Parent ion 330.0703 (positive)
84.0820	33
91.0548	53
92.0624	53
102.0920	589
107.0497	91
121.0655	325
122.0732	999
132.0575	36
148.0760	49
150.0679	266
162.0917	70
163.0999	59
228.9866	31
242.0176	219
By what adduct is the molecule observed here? [M+H]+
Suggest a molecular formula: C14H20BrNO3
What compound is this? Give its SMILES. CCCC(=O)N(C)C(CO)c1cc(OC)ccc1Br
Which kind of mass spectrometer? Bruker timsTOF Pro 2
Energy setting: 40 eV
Collision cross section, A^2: 246.4
